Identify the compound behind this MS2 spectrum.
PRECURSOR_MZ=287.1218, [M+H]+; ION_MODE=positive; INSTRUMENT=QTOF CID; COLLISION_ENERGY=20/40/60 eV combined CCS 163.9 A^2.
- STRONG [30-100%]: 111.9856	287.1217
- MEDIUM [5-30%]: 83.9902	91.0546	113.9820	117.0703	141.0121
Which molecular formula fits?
C16H18N2OS
Identify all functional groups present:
amide, benzene ring, piperidine, thiazole
Compound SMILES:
CC1CN(C(=O)c2cscn2)CCC1c1ccccc1
